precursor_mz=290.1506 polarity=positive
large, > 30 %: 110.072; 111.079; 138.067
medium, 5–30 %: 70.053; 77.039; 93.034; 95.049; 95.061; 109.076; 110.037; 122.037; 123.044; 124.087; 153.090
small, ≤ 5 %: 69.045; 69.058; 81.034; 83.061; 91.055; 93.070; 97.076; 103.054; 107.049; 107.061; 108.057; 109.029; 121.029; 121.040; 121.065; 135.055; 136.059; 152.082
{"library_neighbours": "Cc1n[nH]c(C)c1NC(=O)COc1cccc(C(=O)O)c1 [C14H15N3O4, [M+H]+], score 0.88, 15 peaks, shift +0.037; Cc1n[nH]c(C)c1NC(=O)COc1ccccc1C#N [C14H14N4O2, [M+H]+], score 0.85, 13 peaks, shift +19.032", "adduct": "[M+H]+", "candidate_formulas": "C15H19N3O3 (+2.4 ppm), C11H23F3NO2P (+5.1 ppm), C10H19F4N3O2 (+6.9 ppm), C8H16FN9O2 (+7.7 ppm), C15H22ClF2N (+8.4 ppm); 19 CHNOPSFCl formulas within 10 ppm", "formula": "C15H19N3O3", "smiles": "CCOc1ccccc1OCC(=O)Nc1c(C)n[nH]c1C", "instrument": "Bruker timsTOF Pro 2", "collision_energy": "40 eV", "ccs": "171.3"}
